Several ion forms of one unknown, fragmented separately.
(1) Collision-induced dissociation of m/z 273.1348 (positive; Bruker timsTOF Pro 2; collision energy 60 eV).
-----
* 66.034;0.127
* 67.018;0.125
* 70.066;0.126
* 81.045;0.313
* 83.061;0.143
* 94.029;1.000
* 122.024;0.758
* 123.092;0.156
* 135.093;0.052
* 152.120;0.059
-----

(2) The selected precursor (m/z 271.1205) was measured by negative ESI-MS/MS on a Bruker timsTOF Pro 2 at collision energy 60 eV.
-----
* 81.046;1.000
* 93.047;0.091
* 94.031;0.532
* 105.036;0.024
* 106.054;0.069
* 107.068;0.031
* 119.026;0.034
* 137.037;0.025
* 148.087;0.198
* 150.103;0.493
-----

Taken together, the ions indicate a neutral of 272.1275 from 273.1348 as [M+H]+, 272.1278 from 271.1205 as [M-H]-.
From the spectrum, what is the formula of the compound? C14H16N4O2
What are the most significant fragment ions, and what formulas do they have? from the [M-H]- precursor, 150.103 C8H12N3-; 148.087 C8H10N3-; 94.031 C5H4NO-; 93.047 C5H5N2-; 81.046 C4H5N2-
SMILES: O=C(c1ccc[nH]c1=O)N1CCCC(c2ccn[nH]2)C1
